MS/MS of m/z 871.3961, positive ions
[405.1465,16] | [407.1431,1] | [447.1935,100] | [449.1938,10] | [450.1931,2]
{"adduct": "[2M+Na]+", "formula": "C21H32N2O5S", "precursor_ion": "C42H64N4NaO10S2+", "instrument": "Bruker timsTOF Pro 2", "collision_energy": "60 eV", "ccs": "285.6"}
